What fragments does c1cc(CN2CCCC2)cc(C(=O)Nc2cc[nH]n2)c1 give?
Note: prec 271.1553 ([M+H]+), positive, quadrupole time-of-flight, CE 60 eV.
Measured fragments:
77.0385 270
89.0387 684
90.0465 999
96.0554 113
103.0539 107
104.0493 197
116.0500 301
118.0416 127
118.0648 79
128.0495 165
130.0531 68
130.0650 111
131.0626 81
132.0454 72
143.0604 116
144.0454 96
145.0753 65
146.0606 130
155.0608 120
157.0640 93
CCS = 173.1
